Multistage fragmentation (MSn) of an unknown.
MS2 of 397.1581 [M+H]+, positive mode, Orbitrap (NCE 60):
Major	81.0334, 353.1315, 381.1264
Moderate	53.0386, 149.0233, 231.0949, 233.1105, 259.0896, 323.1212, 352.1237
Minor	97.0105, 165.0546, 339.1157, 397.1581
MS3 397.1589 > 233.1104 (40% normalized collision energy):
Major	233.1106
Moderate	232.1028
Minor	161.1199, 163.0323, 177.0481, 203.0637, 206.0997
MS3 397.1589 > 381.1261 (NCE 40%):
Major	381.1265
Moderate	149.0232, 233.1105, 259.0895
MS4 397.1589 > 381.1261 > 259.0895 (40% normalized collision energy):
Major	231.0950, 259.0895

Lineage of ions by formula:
C22H25N2O3S+ -(C9H8O3)-> C13H17N2S+
C22H25N2O3S+ -(CH4)-> C21H21N2O3S+ -(C7H6O2)-> C14H15N2OS+
FORMULA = C22H24N2O3S
SMILES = Nc1c(C(=O)c2cc(OC)ccc2OC)sc2nc3c(cc12)CC(CC)CC3
